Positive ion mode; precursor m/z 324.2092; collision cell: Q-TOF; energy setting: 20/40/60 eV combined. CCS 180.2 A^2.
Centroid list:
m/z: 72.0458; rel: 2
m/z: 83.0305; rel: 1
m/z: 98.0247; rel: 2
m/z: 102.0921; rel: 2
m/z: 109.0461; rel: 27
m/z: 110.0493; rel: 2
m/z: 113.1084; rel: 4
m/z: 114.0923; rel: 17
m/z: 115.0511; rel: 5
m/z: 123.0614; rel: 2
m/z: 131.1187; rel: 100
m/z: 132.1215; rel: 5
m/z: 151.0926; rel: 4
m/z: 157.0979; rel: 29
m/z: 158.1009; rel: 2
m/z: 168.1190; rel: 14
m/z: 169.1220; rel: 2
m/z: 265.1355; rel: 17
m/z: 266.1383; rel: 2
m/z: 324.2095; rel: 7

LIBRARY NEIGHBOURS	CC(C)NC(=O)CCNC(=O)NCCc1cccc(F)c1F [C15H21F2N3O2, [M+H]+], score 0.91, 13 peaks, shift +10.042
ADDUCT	[M+H]+
FORMULA	C17H26FN3O2
FRAGMENTS	157.0979 C7H13N2O2+; 131.1187 C6H15N2O+; 109.0461 C7H6F+
DIAGNOSTIC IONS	109.0461 = fluorobenzyl
SMILES	CC(C)NC(=O)CCNC(=O)NCC(C)(C)c1ccccc1F
NAME	3-({[2-(2-fluorophenyl)-2-methylpropyl]carbamoyl}amino)-N-(propan-2-yl)propanamide
